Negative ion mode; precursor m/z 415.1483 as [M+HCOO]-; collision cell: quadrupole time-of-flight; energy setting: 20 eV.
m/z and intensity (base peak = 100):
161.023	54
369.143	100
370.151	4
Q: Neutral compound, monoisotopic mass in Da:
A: 370.1504
Q: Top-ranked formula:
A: C18H21F3N2O3
Q: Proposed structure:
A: O=C(COc1ccccc1C(F)(F)F)NC1CCN(C(=O)C2CC2)CC1
